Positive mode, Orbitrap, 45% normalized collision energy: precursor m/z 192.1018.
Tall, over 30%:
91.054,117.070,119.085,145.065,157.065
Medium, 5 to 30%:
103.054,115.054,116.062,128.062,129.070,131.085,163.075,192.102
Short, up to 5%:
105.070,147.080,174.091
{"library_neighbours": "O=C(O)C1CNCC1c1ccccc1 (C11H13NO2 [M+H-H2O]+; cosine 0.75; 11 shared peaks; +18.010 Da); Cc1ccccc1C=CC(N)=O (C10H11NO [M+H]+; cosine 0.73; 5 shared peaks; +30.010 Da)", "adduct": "[M+H]+", "candidate_formulas": "C11H13NO2 (-0.6 ppm), C6H14ClN5 (+3.9 ppm)", "formula": "C11H13NO2", "diagnostic_ions": "91.054 = benzyl/tropylium", "smiles": "O=C(O)c1ccc2c(c1)CCNCC2"}
